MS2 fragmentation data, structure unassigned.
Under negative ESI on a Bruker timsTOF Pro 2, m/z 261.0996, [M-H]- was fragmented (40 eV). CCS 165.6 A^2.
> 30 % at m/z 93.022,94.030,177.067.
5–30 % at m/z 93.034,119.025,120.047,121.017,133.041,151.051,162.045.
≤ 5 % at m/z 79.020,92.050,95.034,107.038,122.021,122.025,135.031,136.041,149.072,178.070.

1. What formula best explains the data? C12H14N4O3
2. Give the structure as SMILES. n1c(C)noc1C(C)N(C)C(=O)c1ccc(O)cn1
